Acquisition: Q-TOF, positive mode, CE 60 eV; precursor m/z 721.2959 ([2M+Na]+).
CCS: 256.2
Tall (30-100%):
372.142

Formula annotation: C18H23NO6
Peak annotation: 372.142 C18H23NNaO6+
